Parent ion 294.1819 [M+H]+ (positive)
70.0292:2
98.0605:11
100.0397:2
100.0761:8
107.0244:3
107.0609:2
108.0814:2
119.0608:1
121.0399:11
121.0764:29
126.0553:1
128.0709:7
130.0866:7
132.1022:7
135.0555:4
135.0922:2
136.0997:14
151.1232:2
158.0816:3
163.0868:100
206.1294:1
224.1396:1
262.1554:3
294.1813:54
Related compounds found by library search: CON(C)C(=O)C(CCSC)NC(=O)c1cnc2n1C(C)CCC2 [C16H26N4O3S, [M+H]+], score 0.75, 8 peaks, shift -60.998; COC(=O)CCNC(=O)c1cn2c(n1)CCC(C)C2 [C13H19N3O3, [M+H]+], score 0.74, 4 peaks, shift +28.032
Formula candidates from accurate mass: C12H24FN3O4 (-1.6 ppm), C15H23N3O3 (+2.3 ppm), C14H28ClNO3 (-3.9 ppm), C10H24ClN7O (+5.2 ppm), C9H24N7O2P (+5.8 ppm); 13 CHNOPSFCl formulas within 10 ppm
Proposed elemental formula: C15H23N3O3
Which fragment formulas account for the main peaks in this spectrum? 163.0868 C9H11N2O+; 136.0997 C8H12N2+; 121.0764 C7H9N2+
What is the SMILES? C(OC)C1COCCN1C(=O)c1cnc2n1CCCCC2
Instrument: Bruker timsTOF Pro 2
CE: 40 eV
Collision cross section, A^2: 169.1
